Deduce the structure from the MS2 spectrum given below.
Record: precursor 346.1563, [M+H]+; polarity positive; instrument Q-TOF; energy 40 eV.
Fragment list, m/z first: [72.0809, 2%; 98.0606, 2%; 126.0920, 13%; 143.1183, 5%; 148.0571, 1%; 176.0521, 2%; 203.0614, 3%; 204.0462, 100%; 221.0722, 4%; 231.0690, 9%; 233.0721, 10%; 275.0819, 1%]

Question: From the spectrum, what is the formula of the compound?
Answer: C18H20FN3O3
Question: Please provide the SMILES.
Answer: Cc1cc(F)cc2c(=O)c(C(=O)NCCC(=O)N3CCCC3)c[nH]c12
Question: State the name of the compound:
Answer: 6-fluoro-8-methyl-4-oxo-N-[3-oxo-3-(pyrrolidin-1-yl)propyl]-1,4-dihydroquinoline-3-carboxamide
